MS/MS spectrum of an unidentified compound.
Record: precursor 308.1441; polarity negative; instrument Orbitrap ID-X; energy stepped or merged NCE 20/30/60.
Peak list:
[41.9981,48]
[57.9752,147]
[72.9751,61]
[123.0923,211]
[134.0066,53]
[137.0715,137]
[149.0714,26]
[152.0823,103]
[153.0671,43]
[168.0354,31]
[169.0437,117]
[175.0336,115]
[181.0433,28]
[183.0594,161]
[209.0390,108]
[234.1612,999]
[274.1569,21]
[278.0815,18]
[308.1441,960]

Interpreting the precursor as [M-H]- gives M = 308.1441 + 1.0073, i.e. 309.1514 Da.
With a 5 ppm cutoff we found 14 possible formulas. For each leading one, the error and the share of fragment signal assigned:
C15H23N3O2S +0.9 ppm, 98%
C12H24FN3O3S -2.8 ppm, 86%
C10H24ClN7S +3.7 ppm, 80%
The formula C15H23N3O2S best accounts for the observed fragments, at +0.9 ppm and RDBE 6.
Which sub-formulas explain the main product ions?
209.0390 C9H9N2O2S-, loss of C6H13N
183.0594 C8H11N2OS-, loss of C7H11NO
169.0437 C7H9N2OS-, loss of C8H13NO
137.0715 C7H9N2O-, loss of C8H13NOS
72.9751 C2HOS-, loss of C13H21N3O
57.9752 CNS-, loss of C14H22N2O2
41.9981 CNO-, loss of C14H22N2OS; cyanate
Confirmed: CCc1c(C)[nH]c(SCC(=O)NC2CCCCC2)nc1=O (C15H23N3O2S).
